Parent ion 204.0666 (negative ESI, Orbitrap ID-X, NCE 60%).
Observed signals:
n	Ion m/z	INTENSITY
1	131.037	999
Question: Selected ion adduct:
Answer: [M-H]-
Question: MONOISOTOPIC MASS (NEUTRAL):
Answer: 205.0739
Question: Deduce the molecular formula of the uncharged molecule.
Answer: C11H11NO3
Question: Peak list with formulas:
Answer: 131.037 C8H5NO-
Question: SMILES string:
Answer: CCOc1cccc2[nH]c(C(=O)O)cc12
